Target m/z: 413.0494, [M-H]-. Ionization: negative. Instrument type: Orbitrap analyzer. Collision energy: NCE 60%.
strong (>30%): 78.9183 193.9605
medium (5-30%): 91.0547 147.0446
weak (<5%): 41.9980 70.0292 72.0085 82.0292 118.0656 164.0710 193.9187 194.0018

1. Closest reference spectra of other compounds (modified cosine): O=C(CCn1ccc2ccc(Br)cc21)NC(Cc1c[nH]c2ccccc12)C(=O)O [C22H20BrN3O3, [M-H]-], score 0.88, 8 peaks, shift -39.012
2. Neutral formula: C20H19BrN2O3
3. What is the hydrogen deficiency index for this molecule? 12
4. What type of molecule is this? Organic acids and derivatives > Carboxylic acids and derivatives > Amino acids, peptides, and analogues
5. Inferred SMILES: O=C(CCn1ccc2c(Br)cccc21)NC(Cc1ccccc1)C(=O)O
